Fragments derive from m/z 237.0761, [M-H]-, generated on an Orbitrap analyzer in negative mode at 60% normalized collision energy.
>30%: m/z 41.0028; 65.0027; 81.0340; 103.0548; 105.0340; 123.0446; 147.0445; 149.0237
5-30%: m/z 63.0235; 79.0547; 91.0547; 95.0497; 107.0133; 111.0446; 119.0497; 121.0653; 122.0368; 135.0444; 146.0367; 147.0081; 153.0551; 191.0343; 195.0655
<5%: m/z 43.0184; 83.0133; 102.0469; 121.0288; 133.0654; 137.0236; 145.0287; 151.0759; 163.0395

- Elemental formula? C12H14O5
- Write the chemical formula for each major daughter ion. 149.0237 C8H5O3-; 147.0445 C9H7O2-; 123.0446 C7H7O2-; 105.0340 C7H5O-; 81.0340 C5H5O-
- Degree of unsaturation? 6
- Structure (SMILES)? CCOC(=O)Cc1cc(O)cc(O)c1C(C)=O
- Known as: Curvulin
- Best-documented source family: Pleosporaceae
